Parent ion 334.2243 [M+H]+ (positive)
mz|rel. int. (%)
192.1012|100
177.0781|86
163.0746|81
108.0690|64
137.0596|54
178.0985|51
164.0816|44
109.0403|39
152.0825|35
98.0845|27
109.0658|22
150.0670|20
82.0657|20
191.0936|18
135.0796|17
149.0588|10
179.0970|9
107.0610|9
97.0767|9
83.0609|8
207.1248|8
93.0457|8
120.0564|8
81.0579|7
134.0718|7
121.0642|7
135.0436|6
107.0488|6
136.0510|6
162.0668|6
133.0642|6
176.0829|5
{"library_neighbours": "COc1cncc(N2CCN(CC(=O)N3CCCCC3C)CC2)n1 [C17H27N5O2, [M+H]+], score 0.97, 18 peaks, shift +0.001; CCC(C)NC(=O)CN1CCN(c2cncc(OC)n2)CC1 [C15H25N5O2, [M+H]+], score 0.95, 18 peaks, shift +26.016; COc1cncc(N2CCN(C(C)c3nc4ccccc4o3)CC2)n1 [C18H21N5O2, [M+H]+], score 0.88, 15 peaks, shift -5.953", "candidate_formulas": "C17H27N5O2 (+1.6 ppm), C17H35NOS2 (+3.1 ppm), C12H25F2N9 (-9.2 ppm), C17H32FNO2S (+9.7 ppm); 13 CHNOPSFCl formulas within 10 ppm", "formula": "C17H27N5O2", "name": "2-[4-(6-methoxypyrazin-2-yl)piperazin-1-yl]-1-(3-methylpiperidin-1-yl)ethan-1-one", "smiles": "COc1cncc(N2CCN(CC(=O)N3CCCC(C)C3)CC2)n1", "instrument": "Bruker timsTOF Pro 2", "collision_energy": "60 eV", "ccs": "189.3"}
